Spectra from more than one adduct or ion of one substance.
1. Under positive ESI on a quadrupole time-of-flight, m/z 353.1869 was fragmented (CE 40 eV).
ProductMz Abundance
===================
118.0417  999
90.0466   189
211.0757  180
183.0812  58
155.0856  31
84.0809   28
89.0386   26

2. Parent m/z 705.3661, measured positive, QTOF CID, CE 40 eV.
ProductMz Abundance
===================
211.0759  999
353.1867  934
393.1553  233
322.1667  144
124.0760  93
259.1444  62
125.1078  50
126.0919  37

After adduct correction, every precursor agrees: 352.1796 from 353.1869 as [M+H]+, 352.1794 from 705.3661 as [2M+H]+.
Q: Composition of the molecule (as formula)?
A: C21H24N2O3
Q: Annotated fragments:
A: from the [M+H]+ precursor, 211.0757 C14H11O2+, 183.0812 C13H11O+, 155.0856 C12H11+, 118.0417 C8H6O+, 90.0466 C7H6+
Q: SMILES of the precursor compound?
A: CC(=O)N1CCC(NC(=O)c2ccc(COc3ccccc3)cc2)CC1
